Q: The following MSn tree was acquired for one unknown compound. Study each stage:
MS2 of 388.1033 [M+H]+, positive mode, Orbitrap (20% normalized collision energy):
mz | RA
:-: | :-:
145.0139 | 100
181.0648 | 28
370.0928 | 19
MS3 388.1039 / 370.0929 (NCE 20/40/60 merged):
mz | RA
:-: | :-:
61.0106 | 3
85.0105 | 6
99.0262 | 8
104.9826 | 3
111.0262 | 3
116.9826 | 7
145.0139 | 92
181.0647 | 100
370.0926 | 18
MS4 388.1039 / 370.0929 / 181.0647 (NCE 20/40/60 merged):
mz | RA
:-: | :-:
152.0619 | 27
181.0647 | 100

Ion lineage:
C20H22NO3S2+, minus H2O gives C20H20NO2S2+, minus C7H11NOS2 gives C13H9O+
FORMULA: C20H21NO3S2
SMILES: O=C(NCC1(O)CSCCSC1)C1c2ccccc2Oc2ccccc21
NAME: N-[(6-hydroxy-1,4-dithiepan-6-yl)methyl]-9H-xanthene-9-carboxamide
